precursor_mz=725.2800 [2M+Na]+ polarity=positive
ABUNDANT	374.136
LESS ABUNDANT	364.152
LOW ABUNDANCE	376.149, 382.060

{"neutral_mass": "351.1471", "formula": "C21H21NO4", "fragments": "374.136 C21H21NNaO4+", "instrument": "Bruker timsTOF Pro 2", "collision_energy": "20/40/60 eV combined", "ccs": "264.1"}
